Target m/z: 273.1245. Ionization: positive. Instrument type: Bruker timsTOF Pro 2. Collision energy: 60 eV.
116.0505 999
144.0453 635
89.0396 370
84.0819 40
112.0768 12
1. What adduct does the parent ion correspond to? [M+H]+
2. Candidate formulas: C12H17FN2O4 (0.0 ppm), C10H19F3N2OS (+0.8 ppm), C15H16N2O3 (+4.2 ppm), C10H22F2N2S2 (-7.4 ppm); 27 CHNOPSFCl formulas within 10 ppm
3. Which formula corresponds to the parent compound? C15H16N2O3
4. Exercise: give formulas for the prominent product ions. 144.0453 C9H6NO+, 116.0505 C8H6N+, 84.0819 C5H10N+
5. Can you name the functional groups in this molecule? carboxylic acid; amide; benzene ring; indole; piperidine
6. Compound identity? 1-(1H-indole-3-carbonyl)piperidine-3-carboxylic acid
7. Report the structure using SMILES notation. O=C(O)C1CCCN(C(=O)c2c[nH]c3ccccc23)C1
